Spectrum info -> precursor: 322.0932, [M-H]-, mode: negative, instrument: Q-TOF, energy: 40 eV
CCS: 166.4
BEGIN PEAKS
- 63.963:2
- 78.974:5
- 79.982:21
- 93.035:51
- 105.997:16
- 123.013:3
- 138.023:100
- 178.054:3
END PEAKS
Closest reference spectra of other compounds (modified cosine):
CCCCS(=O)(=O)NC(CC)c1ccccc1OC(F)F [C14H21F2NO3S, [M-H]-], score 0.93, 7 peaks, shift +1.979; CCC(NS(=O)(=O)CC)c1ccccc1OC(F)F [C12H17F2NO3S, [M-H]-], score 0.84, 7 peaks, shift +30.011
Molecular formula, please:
C13H19F2NO4S
Identity:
N-{1-[2-(difluoromethoxy)phenyl]propyl}-2-methoxyethane-1-sulfonamide
Write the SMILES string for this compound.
CCC(NS(=O)(=O)CCOC)c1ccccc1OC(F)F
